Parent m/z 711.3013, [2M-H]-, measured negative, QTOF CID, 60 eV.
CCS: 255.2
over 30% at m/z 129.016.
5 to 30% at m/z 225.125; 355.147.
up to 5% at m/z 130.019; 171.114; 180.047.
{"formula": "C17H22F2N2O4", "fragments": "355.147 C17H21F2N2O4-; 225.125 C11H17N2O3-; 129.016 C6H3F2O-", "smiles": "CC(Oc1cccc(F)c1F)C(=O)N1CCN(CCCC(=O)O)CC1"}
